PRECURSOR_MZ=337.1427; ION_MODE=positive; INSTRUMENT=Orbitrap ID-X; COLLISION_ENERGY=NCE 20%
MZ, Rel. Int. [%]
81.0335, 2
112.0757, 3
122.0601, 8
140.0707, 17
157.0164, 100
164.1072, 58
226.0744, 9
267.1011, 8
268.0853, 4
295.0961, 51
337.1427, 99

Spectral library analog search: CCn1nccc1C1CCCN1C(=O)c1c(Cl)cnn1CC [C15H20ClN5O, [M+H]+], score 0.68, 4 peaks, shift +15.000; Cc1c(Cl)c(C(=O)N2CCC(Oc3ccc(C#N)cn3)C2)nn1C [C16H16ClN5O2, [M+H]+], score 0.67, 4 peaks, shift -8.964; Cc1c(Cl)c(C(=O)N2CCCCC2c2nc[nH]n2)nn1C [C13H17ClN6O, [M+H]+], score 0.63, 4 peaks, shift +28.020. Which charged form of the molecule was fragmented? [M+H]+. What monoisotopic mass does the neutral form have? 336.1353. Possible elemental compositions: C16H21ClN4O2 (+0.4 ppm), C13H21F5O4 (-1.7 ppm), C14H22F6S (+2.3 ppm), C13H22ClFN4O3 (-3.0 ppm), C15H25ClO6 (+4.3 ppm); 34 CHNOPSFCl formulas within 5 ppm. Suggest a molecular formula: C16H21ClN4O2. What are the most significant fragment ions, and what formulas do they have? 295.0961 C13H16ClN4O2+; 267.1011 C12H16ClN4O+; 226.0744 C10H13ClN3O+; 164.1072 C10H14NO+; 157.0164 C6H6ClN2O+; 122.0601 C7H8NO+; 112.0757 C6H10NO+. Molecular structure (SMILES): CCn1ncc(Cl)c1C(=O)N1CCCC1c1cc(C(C)C)no1. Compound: 5-[1-(4-CHLORO-1-ETHYL-1H-PYRAZOLE-5-CARBONYL)PYRROLIDIN-2-YL]-3-(PROPAN-2-YL)-1,2-OXAZOLE.
